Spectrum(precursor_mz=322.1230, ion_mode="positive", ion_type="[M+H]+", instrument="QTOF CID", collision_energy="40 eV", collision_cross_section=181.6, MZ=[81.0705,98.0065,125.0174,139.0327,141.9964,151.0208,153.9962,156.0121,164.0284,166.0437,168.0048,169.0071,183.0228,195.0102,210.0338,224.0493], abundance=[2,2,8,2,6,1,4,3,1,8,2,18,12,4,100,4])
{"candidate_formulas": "C11H18F2N5O2P (-2.8 ppm), C15H19N3O3S (+3.1 ppm), C14H18F3NO4 (-9.6 ppm); 52 CHNOPSFCl formulas within 10 ppm", "formula": "C15H19N3O3S", "smiles": "c1nc(-c2cnn(C)c2)sc1C(=O)OC1CCCCC1OC"}
